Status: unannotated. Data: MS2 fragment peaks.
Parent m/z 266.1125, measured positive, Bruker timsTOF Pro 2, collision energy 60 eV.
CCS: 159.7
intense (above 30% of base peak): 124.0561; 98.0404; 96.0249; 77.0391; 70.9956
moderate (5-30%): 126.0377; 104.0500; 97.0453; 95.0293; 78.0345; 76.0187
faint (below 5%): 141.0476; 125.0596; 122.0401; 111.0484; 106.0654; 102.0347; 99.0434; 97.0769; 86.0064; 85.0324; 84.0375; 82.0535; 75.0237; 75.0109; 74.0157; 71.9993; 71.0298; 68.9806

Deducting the [M+H]+ adduct from the precursor gives 266.1125 - 1.0073 = 265.1052 Da.
17 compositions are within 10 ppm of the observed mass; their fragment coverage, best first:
C13H16FN3S +1.2 ppm, 99%
C10H17F2N3OS -3.1 ppm, 88%
C11H18F2NO2P +3.4 ppm, 88%
C10H14F3N3O2 +5.3 ppm, 88%
The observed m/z 68.9806 matches C3HS+, which is contained in C13H16FN3S and absent from C10H14F3N3O2.
Formula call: C13H16FN3S | +1.2 ppm | RDBE 7
Fragments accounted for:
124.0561 C7H7FN+, loss of C6H10N2S
104.0500 C7H6N+, loss of C6H11FN2S
98.0404 C5H5FN+, loss of C8H12N2S
96.0249 C5H3FN+, loss of C8H14N2S
76.0187 C5H2N+, loss of C8H15FN2S
Which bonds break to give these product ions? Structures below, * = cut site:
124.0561 *C(C)c1cncc(F)c1
104.0500 *c1cncc(C(*)C)c1
98.0404 *c1cncc(F)c1
96.0249 *c1cncc(F)c1
Everything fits CCc1nc(CNC(C)c2cncc(F)c2)cs1, a C13H16FN3S molecule.
